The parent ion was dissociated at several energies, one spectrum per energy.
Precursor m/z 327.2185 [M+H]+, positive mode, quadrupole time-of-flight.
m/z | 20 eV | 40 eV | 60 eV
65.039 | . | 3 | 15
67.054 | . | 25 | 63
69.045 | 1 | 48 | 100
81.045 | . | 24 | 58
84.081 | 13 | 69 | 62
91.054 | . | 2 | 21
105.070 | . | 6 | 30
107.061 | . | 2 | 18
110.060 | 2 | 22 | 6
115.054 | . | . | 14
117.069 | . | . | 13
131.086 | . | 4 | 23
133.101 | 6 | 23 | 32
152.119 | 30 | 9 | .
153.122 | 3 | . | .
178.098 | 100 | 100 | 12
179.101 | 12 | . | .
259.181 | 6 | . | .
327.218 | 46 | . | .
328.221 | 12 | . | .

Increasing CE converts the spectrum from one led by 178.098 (C9H12N3O+) to one led by 69.045 (C3H5N2+).
{"formula": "C19H26N4O", "smiles": "Cc1cccc(C)c1CCNC(=O)N1CCC(n2cccn2)CC1"}
